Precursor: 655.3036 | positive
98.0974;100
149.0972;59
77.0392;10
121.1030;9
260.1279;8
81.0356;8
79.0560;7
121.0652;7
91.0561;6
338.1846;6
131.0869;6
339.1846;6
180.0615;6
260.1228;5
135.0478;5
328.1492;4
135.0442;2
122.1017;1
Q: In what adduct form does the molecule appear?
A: [2M+H]+
Q: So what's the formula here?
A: C19H21NO4
Q: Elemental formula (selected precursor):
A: C38H43N2O8+
Q: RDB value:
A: 10
Q: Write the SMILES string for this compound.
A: CC1CCN(C(=O)Cc2ccc(C(=O)O)cc2)C(c2ccco2)C1
Q: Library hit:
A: 4-{2-[2-(furan-2-yl)-4-methylpiperidin-1-yl]-2-oxoethyl}benzoic acid
Q: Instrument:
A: Bruker timsTOF Pro 2
Q: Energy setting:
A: 60 eV
Q: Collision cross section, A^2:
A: 255.0
